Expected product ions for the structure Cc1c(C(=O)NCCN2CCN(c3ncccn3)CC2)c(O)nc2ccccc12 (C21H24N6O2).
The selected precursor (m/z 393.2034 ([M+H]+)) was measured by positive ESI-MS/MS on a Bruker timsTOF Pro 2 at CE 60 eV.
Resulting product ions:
Large (over 30%) at m/z 185.071 [C11H9N2O+].
Medium (5 to 30%) at m/z 130.065 [C9H8N+] 140.050 [C10H6N+] 148.087 [C8H10N3+] 167.061 [C11H7N2+] 186.055 [C11H8NO2+] 229.098 [C13H13N2O2+].
Small (up to 5%) at m/z 122.071 [C6H8N3+] 187.065.
Collision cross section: 196.3
